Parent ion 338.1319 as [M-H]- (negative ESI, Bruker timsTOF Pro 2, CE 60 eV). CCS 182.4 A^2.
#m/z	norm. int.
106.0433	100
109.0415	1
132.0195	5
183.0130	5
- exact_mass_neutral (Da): 339.1383
- Formula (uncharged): C19H18FN3O2
- Suggested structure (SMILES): COc1ccc(CC(=O)Nc2c(-c3ccc(F)cc3)ncn2C)cc1
